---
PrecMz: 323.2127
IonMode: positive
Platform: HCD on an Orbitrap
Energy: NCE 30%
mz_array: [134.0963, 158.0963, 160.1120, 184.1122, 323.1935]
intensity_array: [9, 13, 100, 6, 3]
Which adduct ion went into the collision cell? [M+H]+. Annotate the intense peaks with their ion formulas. 184.1122 C13H14N+, 160.1120 C11H14N+, 158.0963 C11H12N+, 134.0963 C9H12N+. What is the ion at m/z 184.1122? C13H14N+. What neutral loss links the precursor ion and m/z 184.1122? C8H13NO. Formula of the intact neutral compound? C21H26N2O. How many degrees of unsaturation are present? 10. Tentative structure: Cc1ccc(NCC(O)Cn2c(C)c(C)c3ccccc32)cc1C.
